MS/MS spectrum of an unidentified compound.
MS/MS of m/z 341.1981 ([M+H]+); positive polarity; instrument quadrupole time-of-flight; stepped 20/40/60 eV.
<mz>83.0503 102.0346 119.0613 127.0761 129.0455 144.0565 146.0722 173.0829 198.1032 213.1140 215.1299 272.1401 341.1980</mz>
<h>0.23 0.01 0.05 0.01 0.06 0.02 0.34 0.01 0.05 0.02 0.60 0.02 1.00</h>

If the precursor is [M+H]+, then M = 341.1981 - 1.0073 = 340.1908 Da.
How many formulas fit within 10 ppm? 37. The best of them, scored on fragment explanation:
C17H29N2O3P -2.2 ppm, 96%
C19H24N4O2 +2.6 ppm, 100%
C18H29ClN2O2 -2.7 ppm, 95%
C12H21FN10O +7.2 ppm, 95%
Best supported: C19H24N4O2, mass error +2.6 ppm, RDBE 10.
Formulas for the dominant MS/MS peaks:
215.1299 C12H15N4+, loss of C7H10O2
198.1032 C12H12N3+, loss of C7H13NO2
146.0722 C8H8N3+, loss of C11H17NO2
129.0455 C8H5N2+, loss of C11H20N2O2
83.0503 C5H7O+, loss of C14H18N4O
Portions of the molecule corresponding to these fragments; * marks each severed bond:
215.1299 *Nc1nc2ccccc2nc1N1CCCC1
198.1032 *c1nc2ccccc2nc1N1CCCC1
146.0722 *Nc1nc2ccccc2nc1*
129.0455 *c1nc2ccccc2nc1*
Conclusion: 2-(oxan-4-yl)-N-[3-(pyrrolidin-1-yl)quinoxalin-2-yl]acetamide, C19H24N4O2, O=C(CC1CCOCC1)Nc1nc2ccccc2nc1N1CCCC1.
